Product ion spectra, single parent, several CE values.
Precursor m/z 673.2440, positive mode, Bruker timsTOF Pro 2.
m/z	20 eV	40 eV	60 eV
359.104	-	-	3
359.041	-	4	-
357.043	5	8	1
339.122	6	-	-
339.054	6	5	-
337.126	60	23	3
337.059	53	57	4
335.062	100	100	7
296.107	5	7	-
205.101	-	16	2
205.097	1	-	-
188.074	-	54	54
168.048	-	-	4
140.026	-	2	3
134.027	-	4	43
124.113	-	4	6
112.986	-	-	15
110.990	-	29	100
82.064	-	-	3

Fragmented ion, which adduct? [2M+H]+. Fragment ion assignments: 188.074 C8H14NO2S+, 134.027 C4H8NO2S+. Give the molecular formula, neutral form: C13H24N2O4S2. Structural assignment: O=S(=O)(CC1CCC1)NC1CCCN(S(=O)(=O)C2CC2)C1.
